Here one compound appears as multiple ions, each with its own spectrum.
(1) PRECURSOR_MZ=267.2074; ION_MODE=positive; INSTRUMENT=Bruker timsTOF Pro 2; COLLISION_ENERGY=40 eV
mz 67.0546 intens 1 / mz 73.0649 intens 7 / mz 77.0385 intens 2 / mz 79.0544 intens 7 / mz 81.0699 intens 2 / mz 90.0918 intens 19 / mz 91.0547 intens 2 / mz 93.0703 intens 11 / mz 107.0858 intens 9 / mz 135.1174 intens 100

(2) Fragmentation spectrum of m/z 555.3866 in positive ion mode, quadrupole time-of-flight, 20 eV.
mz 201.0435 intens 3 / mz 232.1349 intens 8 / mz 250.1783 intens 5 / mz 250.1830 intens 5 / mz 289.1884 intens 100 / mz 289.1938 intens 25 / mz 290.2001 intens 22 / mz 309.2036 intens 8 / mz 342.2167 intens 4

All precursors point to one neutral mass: 266.2001 from 267.2074 as [M+H]+, 266.1987 from 555.3866 as [2M+Na]+.
Empirical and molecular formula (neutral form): C15H26N2O2
Fragment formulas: from the [M+H]+ precursor, 135.1174 C10H15+; 107.0858 C8H11+; 93.0703 C7H9+; 90.0918 C4H12NO+; 79.0544 C6H7+
In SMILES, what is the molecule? C12CC3CC(C1)CC(NC(=O)NC(C)(C)CO)(C2)C3
